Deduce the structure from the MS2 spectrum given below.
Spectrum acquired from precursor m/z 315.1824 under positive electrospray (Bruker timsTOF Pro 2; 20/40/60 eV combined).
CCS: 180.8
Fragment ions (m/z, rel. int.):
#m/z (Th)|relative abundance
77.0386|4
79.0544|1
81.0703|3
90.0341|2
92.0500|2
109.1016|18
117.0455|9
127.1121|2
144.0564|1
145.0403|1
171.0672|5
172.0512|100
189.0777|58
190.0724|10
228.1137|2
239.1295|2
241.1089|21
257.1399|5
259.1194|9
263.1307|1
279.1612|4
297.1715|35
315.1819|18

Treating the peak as [M+H]+ leaves a neutral of 315.1824 - 1.0073 = 314.1751 Da.
10 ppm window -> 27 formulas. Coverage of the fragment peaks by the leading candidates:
C9H24ClFN8O +1.8 ppm, 79%
C8H24FN8O2P +2.3 ppm, 93%
C17H22N4O2 +2.7 ppm, 92%
C17H30OS2 +4.2 ppm, 53%
C12H23ClN8 +5.4 ppm, 77%
Rather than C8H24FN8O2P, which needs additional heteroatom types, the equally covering C17H22N4O2 is selected (+2.7 ppm, RDBE 9).
Proposed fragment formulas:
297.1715 C17H21N4O+, loss of water (H2O)
241.1089 C13H13N4O+, loss of C4H10O
189.0777 C9H9N4O+, loss of C8H14O
172.0512 C9H6N3O+, loss of C8H17NO
109.1016 C8H13+, loss of C9H10N4O2
Give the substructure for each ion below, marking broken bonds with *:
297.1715 *C(C)(C)CC(NC(=O)c1ncn(-c2ccccc2)n1)C(*)(C)C
241.1089 *C(NC(=O)c1ncn(-c2ccccc2)n1)C(*)(C)C
189.0777 *NC(=O)c1ncn(-c2ccccc2)n1
172.0512 *C(=O)c1ncn(-c2ccccc2)n1
Compound: CC1(C)CC(NC(=O)c2ncn(-c3ccccc3)n2)C(C)(C)O1; Formula: C17H22N4O2
Caveat: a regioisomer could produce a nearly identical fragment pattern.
